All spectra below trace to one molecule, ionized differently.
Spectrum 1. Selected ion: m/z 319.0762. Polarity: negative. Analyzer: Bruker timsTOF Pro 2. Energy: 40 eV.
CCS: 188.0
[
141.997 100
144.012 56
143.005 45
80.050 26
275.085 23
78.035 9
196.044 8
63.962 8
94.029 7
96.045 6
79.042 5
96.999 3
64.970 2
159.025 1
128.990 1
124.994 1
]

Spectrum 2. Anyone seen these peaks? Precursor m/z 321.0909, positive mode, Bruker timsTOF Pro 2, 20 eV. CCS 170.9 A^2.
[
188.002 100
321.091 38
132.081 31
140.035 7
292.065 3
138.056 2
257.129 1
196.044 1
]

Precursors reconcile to 320.0835 from 319.0762 as [M-H]-; 320.0836 from 321.0909 as [M+H]+.
Elemental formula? C15H16N2O4S
Write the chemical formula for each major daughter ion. from the [M+H]+ precursor, 292.065 C14H14NO4S+, 188.002 C6H6NO4S+, 132.081 C9H10N+
Known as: 1-methyl-4-(1,2,3,4-tetrahydroisoquinoline-2-sulfonyl)-1H-pyrrole-2-carboxylic acid
Best-matching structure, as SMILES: Cn1cc(S(=O)(=O)N2CCc3ccccc3C2)cc1C(=O)O
